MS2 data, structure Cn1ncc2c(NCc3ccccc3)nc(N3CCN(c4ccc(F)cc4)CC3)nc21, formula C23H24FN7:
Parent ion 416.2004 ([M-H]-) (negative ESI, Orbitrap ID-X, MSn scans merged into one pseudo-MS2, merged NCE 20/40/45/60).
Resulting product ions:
LARGE (over 30%):
67.0300	110.0410	279.1364	416.2003
MEDIUM (5 to 30%):
121.0517	135.0359	146.0467	347.1430
